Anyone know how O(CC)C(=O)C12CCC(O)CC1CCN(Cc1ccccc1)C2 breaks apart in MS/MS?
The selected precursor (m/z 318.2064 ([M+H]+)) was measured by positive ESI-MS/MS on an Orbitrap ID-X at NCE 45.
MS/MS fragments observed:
91.054 100 C7H7+
120.081 2 C8H10N+
134.097 3 C9H12N+
136.112 2 C9H14N+
153.091 3 C9H13O2+
226.159 25 C16H20N+
244.170 50 C16H22NO+
272.165 5 C17H22NO2+
318.207 8 C19H28NO3+
